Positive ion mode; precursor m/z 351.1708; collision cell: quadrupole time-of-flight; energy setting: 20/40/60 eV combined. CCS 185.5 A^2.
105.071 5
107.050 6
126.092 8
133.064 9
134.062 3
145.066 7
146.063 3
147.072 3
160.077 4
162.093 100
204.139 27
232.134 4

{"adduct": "[M+H]+", "formula": "C21H22N2O3", "fragments": "204.139 C13H18NO+; 162.093 C10H12NO+; 133.064 C9H9O+", "groups": "amide; nitrile; benzene ring", "smiles": "CC1COc2ccccc2CN1C(=O)C(C)(C)Oc1ccc(C#N)cc1", "name": "4-{[2-methyl-1-(3-methyl-2,3,4,5-tetrahydro-1,4-benzoxazepin-4-yl)-1-oxopropan-2-yl]oxy}benzonitrile"}
